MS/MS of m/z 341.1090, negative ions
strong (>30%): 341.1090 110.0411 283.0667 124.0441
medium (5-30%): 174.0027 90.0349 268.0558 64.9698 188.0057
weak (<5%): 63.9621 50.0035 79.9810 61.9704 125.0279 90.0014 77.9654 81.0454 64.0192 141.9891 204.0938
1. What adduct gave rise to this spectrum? [M-H]-
2. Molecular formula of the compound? C14H19FN4O3S
3. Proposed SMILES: CC(CO)NS(=O)(=O)c1cc(F)ccc1NCc1ccn(C)n1
4. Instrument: Orbitrap ID-X, MSn scans merged into one pseudo-MS2
5. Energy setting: stepped or merged NCE 20/40/45/60
